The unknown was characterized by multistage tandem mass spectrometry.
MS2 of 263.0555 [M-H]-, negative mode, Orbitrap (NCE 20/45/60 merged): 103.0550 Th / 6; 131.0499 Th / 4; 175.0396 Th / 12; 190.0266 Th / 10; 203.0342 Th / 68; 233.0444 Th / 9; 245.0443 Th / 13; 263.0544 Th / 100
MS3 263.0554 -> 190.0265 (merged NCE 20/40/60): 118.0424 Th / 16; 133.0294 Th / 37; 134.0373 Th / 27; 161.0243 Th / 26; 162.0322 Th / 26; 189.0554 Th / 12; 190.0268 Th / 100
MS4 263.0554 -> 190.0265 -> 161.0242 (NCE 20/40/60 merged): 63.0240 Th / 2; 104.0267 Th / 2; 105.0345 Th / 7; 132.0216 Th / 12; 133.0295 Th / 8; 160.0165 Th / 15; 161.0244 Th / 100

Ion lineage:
C13H11O6- -(C3H5O2)-> C10H6O4- -(CHO)-> C9H5O3-
Based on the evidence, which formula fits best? C13H12O6. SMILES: CC1(O)Cc2oc3cc(O)c(O)cc3c(=O)c2CO1. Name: Penialidin F.
